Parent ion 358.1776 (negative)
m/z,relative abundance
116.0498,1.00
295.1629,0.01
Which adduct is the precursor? [M+HCOO]-
Candidate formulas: C10H25ClFN7O (+0.3 ppm), C18H23N3O2 (+1.2 ppm), C8H21F2N9O2 (+2.5 ppm), C11H28FN5S2 (+7.6 ppm); 26 CHNOPSFCl formulas within 10 ppm
Which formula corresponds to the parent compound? C18H23N3O2
Main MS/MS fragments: 116.0498 C8H6N-
Structure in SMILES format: N#Cc1ccc(CC(=O)NC2CCCC2N2CCC(O)C2)cc1
Instrument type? Bruker timsTOF Pro 2
Collision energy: 40 eV
Collision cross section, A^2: 195.8
